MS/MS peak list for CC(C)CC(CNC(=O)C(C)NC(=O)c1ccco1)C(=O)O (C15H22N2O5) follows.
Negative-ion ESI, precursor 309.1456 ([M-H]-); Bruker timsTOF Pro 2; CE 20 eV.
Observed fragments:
113.0358 (21%) <C4H5N2O2->, 127.0768 (7%) <C7H11O2->, 144.1033 (17%) <C7H14NO2->, 164.0356 (4%) <C8H6NO3->, 181.0619 (82%) <C8H9N2O3->, 309.1458 (100%) <C15H21N2O5->
